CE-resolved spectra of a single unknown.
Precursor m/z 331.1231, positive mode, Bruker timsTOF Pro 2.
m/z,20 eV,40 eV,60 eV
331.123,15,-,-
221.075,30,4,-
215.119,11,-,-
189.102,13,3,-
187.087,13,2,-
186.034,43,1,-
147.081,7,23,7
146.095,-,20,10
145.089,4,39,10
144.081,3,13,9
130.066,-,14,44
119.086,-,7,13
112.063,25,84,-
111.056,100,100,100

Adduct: [M+H]+
Fragments: 221.075 C11H13N2OS+, 189.102 C11H13N2O+, 187.087 C11H11N2O+, 119.086 C9H11+, 112.063 C5H8N2O+, 111.056 C5H7N2O+
Formula: C16H18N4O2S
Smiles: c1(C(C)Sc2nnc(-c3c(C)cc(C)cc3C)o2)nnc(C)o1
